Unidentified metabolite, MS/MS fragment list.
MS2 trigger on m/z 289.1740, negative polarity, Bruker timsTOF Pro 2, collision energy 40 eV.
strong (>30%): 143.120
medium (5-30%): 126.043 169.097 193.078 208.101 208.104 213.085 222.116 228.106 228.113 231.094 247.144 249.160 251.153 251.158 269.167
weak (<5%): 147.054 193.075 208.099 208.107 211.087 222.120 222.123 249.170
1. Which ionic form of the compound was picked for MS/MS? [M-H]-
2. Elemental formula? C14H24F2N2O2
3. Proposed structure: CCC(NC(=O)C1CCC(F)(F)CC1)(C(N)=O)C(C)C
